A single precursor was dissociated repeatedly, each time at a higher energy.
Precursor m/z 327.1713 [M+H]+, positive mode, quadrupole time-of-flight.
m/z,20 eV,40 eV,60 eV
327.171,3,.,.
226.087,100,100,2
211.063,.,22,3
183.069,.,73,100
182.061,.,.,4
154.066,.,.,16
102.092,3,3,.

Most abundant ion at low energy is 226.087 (C14H12NO2+); at high energy it is 183.069 (C12H9NO+).
Can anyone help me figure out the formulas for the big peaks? 226.087 C14H12NO2+; 211.063 C13H9NO2+; 183.069 C12H9NO+; 154.066 C11H8N+
Formula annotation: C19H22N2O3
Putative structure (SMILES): COc1cccc(Nc2ccccc2C(=O)N2CCC(O)CC2)c1
So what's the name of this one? 1-{2-[(3-methoxyphenyl)amino]benzoyl}piperidin-4-ol
